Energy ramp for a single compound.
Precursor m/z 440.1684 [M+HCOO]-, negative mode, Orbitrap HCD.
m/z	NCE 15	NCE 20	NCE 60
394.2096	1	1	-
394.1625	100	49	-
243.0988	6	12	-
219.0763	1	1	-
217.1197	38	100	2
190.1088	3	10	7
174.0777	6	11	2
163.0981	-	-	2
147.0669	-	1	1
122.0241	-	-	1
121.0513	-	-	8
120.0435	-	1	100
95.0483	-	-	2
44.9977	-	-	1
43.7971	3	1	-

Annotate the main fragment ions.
394.1625 C19H20N7O3-
Formula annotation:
C19H21N7O3
Connectivity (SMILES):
c1c(N2CCN(C(=O)Nc3ccc4c(c3)OCCO4)CC2)cnn2c(C)nnc12
Name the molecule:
N-(2,3-DIHYDRO-1,4-BENZODIOXIN-6-YL)-4-{3-METHYL-[1,2,4]TRIAZOLO[4,3-B]PYRIDAZIN-7-YL}PIPERAZINE-1-CARBOXAMIDE
